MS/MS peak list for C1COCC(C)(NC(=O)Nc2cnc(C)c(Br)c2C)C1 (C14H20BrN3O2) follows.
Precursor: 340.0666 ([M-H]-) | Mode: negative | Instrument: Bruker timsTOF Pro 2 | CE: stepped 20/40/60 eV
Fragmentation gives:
• Mz 78.919 Int 68
• Mz 198.988 Int 100
• Mz 340.067 Int 19
